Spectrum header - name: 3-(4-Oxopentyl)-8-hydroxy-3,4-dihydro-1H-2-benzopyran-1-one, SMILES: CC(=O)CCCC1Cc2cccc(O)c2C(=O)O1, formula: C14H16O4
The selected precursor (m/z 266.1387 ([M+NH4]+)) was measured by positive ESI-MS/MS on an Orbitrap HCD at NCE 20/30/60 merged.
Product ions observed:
+++ [30-100%]: m/z 171.0808, 213.0915, 231.1020, 249.1125
++ [5-30%]: m/z 43.0178, 145.0646, 152.0618, 157.0646, 161.0962, 167.0856, 173.0601, 185.0964, 189.0913, 195.0807
+ [0-5%]: m/z 107.0488, 117.0696, 128.0618, 133.0645
